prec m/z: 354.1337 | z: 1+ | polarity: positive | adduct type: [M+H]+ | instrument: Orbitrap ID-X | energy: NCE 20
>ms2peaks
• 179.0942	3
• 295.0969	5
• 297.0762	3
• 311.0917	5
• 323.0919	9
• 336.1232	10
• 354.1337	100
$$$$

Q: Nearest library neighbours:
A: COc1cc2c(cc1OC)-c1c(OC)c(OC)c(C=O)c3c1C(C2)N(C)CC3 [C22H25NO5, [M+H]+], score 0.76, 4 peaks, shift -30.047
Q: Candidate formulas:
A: C20H19NO5 (+0.3 ppm), C17H20FNO6 (-3.0 ppm), C9H22ClF2N5O5 (-3.8 ppm), C13H21F6NOS (+4.6 ppm); 37 CHNOPSFCl formulas within 5 ppm
Q: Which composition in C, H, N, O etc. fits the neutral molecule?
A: C20H19NO5
Q: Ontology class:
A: Indanones
Q: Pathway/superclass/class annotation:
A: Alkaloids; Tyrosine alkaloids; Aporphine alkaloids
Q: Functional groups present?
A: ketone; phenol; methoxy; tertiary amine; benzene ring
Q: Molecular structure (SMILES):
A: COc1cc2c(cc1O)C1(Cc3ccc4c(c3C1=O)OCO4)N(C)CC2
Q: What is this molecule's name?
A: Parfumine
Q: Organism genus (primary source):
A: Fumaria
